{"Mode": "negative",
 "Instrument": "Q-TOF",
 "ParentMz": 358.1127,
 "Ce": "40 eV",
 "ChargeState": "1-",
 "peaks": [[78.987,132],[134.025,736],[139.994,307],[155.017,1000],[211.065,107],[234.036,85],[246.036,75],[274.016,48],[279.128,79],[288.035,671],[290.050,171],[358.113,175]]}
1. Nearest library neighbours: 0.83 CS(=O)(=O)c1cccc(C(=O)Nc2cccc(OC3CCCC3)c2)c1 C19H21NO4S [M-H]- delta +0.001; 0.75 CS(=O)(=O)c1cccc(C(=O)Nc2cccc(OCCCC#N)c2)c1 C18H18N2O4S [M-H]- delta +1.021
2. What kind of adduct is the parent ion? [M-H]-
3. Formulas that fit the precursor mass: C19H21NO4S (+2.4 ppm), C9H19F6N5OS (-4.1 ppm), C11H17F4N5O4 (-4.7 ppm), C11H20ClF2N5O4 (+7.8 ppm); 84 CHNOPSFCl formulas within 10 ppm
4. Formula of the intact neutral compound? C19H21NO4S
5. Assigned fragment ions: 290.050 C14H12NO4S-, 288.035 C14H10NO4S-, 155.017 C7H7O2S-, 139.994 C6H4O2S-, 134.025 C7H4NO2-
6. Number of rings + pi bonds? 10
7. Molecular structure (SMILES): CS(=O)(=O)c1ccc(C(=O)Nc2cccc(OC3CCCC3)c2)cc1
